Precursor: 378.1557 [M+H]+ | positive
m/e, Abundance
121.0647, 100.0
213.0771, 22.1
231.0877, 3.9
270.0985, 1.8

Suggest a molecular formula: C20H19N5O3
Propose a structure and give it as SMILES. COc1ccc(Cn2c(=O)n(C)c(=O)c3c(Nc4ccccc4)[nH]nc32)cc1
Instrument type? Orbitrap ID-X
Collision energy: NCE 30%
